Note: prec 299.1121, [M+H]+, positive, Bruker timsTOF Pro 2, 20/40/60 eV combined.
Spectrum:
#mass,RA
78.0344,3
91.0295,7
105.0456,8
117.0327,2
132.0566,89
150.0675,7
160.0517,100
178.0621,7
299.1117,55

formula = C13H13F3N4O
smiles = CN(C(=O)c1ccnc2c1ncn2C)C1(C(F)(F)F)CC1
